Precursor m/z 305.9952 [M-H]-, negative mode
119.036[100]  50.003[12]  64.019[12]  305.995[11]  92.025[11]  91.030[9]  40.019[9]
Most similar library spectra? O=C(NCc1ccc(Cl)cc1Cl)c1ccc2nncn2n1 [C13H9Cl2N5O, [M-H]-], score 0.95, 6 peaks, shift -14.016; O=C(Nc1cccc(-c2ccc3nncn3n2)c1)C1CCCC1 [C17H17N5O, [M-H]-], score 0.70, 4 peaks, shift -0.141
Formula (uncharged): C12H7Cl2N5O
Give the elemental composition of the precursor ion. C12H6Cl2N5O-
What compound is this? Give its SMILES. O=C(Nc1ccc(Cl)c(Cl)c1)c1ccc2nncn2n1
Instrument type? Orbitrap ID-X, MSn scans merged into one pseudo-MS2
Collision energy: NCE 20/30/40/60 merged
